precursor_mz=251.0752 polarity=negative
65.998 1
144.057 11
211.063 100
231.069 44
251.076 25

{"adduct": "[M-H]-", "neutral_mass": "252.0823", "candidate_formulas": "C11H10F2N4O (+0.8 ppm), C13H14ClFN2 (-1.9 ppm), C9H16O8 (-8.1 ppm), C5H12F4N4O3 (-8.2 ppm); 18 CHNOPSFCl formulas within 10 ppm", "formula": "C11H10F2N4O", "groups": "amide, pyridine, pyrazole", "name": "N-(2,2-difluoroethyl)-5-(pyridin-4-yl)-1H-pyrazole-3-carboxamide", "smiles": "C(=O)(NCC(F)F)c1cc(-c2ccncc2)[nH]n1", "instrument": "Bruker timsTOF Pro 2", "collision_energy": "20 eV", "ccs": "153.4"}
